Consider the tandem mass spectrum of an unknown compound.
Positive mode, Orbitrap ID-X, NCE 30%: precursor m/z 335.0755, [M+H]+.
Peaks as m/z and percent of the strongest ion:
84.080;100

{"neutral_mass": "334.0681", "precursor_ion": "C16H20BrN2O+", "fragments": "84.080 C5H10N+", "formula": "C16H19BrN2O", "rdbe": "8", "groups": "tertiary amine; benzene ring; indole; pyrrolidine; aryl bromide", "smiles": "C1CCC(Cc2cn(C(C)=O)c3ccc(Br)cc23)N1C"}
